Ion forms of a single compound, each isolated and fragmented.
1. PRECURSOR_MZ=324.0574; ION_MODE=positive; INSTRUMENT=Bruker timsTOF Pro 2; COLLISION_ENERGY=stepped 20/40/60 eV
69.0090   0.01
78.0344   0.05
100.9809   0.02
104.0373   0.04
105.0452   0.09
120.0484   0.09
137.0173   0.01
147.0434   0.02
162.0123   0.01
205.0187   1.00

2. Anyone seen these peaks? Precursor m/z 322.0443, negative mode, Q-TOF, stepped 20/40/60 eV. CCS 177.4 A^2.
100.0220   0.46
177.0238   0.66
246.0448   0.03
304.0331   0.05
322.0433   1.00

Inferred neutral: 323.0501 from 324.0574 as [M+H]+; 323.0516 from 322.0443 as [M-H]-
- what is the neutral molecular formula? C12H13N5O2S2
- Fragmentation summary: from the [M-H]- precursor, 304.0331 C12H10N5OS2-, 177.0238 C7H5N4S-, 100.0220 C4H6NS-
- Canonical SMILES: C1CS(=O)CCN1C(=O)Nc1nnc(-c2ccccn2)s1
